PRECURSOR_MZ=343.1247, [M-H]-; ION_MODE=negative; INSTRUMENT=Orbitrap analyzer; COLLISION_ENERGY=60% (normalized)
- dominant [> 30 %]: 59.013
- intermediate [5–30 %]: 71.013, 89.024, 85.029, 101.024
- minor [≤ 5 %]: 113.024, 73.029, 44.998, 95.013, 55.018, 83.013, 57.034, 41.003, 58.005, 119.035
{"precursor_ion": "C12H23O11-", "formula": "C12H24O11", "rdbe": "1", "class": "Lipids and lipid-like molecules > Fatty Acyls > Fatty acyl glycosides", "smiles": "OCC(O)C(O)C(OC1OC(CO)C(O)C(O)C1O)C(O)CO", "reported_from": "Helianthus annuus"}
